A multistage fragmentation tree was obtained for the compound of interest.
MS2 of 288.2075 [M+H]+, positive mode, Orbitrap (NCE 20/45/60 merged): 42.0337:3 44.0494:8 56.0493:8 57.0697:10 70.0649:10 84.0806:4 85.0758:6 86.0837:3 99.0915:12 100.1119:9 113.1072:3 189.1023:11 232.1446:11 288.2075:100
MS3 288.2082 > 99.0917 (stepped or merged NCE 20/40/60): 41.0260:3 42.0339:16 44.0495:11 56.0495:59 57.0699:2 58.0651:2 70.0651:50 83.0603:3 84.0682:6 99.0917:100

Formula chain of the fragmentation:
C17H26N3O+ -(C12H15NO)-> C5H11N2+
Formula	C17H25N3O
Smiles	CC(C)CN1CCN(CCOc2cccc(C#N)c2)CC1
